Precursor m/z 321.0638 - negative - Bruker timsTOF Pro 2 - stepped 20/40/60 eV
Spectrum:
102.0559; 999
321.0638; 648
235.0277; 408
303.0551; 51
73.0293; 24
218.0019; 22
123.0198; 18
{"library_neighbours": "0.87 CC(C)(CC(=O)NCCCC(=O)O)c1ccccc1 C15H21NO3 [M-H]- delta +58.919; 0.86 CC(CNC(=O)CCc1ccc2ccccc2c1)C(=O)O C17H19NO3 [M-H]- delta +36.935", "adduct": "[M-H]-", "candidate_formulas": "C15H15ClN2O4 (-3.0 ppm), C11H19ClN4OS2 (+6.8 ppm), C16H13ClF2N2O (+8.2 ppm); 81 CHNOPSFCl formulas within 10 ppm", "formula": "C15H15ClN2O4", "precursor_ion": "C15H14ClN2O4-", "fragments": "303.0551 C15H12ClN2O3-; 235.0277 C11H8ClN2O2-; 102.0559 C4H8NO2-", "smiles": "CC(CNC(=O)Cc1coc(-c2ccc(Cl)cc2)n1)C(=O)O"}
